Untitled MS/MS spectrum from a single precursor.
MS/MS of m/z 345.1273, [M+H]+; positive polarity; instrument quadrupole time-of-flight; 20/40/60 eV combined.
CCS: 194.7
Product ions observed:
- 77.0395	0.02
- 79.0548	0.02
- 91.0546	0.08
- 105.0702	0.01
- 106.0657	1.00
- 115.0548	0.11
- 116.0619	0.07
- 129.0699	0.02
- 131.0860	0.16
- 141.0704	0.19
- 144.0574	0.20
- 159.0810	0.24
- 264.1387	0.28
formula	C18H20N2O3S
smiles	Cc1cccc(C2CC2C(=O)Nc2ccc(CS(N)(=O)=O)cc2)c1
